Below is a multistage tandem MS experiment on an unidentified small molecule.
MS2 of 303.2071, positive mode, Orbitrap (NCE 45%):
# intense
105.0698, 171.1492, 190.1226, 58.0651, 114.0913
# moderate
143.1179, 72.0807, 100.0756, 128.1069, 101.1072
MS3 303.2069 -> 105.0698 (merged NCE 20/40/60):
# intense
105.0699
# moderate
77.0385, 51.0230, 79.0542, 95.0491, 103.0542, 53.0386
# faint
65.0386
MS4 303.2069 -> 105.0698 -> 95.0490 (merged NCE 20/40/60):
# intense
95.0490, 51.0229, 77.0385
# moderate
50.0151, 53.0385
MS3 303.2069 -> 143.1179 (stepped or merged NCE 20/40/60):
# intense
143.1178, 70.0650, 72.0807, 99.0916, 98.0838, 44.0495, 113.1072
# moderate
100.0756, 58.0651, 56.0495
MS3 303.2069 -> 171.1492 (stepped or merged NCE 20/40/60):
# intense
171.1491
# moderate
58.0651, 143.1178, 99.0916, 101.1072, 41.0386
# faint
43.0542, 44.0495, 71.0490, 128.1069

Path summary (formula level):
C18H27N2O2+ -(C10H18N2O2)-> C8H9+
C18H27N2O2+ -(C11H12O)-> C7H15N2O+
C18H27N2O2+ -(C9H8O)-> C9H19N2O+
ADDUCT	[M+H]+
FORMULA	C18H26N2O2
SMILES	Cc1cccc(CC(=O)N2CCCN(C3CCOC3)CC2)c1
